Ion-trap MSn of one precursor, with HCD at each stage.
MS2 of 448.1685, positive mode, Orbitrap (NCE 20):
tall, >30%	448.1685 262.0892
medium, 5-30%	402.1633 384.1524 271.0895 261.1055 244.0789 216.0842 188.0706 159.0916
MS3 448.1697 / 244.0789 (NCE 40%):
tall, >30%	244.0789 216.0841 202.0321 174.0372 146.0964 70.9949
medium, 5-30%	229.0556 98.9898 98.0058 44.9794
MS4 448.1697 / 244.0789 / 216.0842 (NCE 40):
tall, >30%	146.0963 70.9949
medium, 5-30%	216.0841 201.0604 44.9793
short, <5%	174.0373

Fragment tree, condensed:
C25H26N3O3S+, minus C11H12N2O2 gives C14H14NOS+, minus CO gives C13H14NS+
{"adduct": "[M+H]+", "formula": "C25H25N3O3S", "class": "Organic acids and derivatives > Carboxylic acids and derivatives", "smiles": "CC(C)c1ccc(-c2nc(CC(=O)NC(Cc3c[nH]c4ccccc34)C(=O)O)cs2)cc1"}
